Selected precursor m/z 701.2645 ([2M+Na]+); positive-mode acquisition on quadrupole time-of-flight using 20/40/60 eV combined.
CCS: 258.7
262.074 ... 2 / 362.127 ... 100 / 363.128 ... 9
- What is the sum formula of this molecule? C19H18FN3O2
- MS2 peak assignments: 362.127 C19H18FN3NaO2+
